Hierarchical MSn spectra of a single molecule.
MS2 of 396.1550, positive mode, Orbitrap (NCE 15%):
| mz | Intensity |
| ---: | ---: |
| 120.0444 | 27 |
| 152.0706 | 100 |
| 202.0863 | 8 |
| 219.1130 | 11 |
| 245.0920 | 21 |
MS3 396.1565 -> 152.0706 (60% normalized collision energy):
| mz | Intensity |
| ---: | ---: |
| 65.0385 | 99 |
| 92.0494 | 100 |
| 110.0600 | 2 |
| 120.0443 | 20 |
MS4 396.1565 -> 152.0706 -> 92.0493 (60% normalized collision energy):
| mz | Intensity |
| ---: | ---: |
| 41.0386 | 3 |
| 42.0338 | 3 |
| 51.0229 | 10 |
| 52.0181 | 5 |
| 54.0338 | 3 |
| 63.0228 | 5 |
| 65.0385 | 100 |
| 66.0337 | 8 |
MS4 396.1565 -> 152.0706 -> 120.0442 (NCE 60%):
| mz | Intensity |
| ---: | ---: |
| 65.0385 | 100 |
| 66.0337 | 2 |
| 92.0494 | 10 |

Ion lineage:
C21H22N3O5+ -(C13H12N2O3)-> C8H10NO2+ -(C2H4O2)-> C6H6N+
C21H22N3O5+ -(C13H12N2O3)-> C8H10NO2+ -(CH4O)-> C7H6NO+
Ionization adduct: [M+H]+. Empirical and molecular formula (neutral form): C21H21N3O5. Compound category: Organic acids and derivatives / Carboxylic acids and derivatives. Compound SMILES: COC(=O)c1ccccc1NC(=O)NC(Cc1c[nH]c2ccccc12)C(=O)OC.
